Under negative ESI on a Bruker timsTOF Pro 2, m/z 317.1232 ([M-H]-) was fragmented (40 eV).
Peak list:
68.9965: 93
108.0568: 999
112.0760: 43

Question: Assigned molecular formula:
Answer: C13H17F3N4O2
Question: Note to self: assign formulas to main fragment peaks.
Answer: 112.0760 C6H10NO-; 108.0568 C5H6N3-; 68.9965 CF3-
Question: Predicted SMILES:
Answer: Cc1nccc(NC(=O)N2CCCC(O)(C(F)(F)F)CC2)n1
